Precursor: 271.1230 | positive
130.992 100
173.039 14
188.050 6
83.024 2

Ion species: [M+H]+. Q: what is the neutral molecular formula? C11H18N4O2S. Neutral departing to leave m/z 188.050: C5H9N. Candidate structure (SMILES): CCN(CCC#N)S(=O)(=O)c1cnn(C(C)C)c1. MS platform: Bruker timsTOF Pro 2. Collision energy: 40 eV.
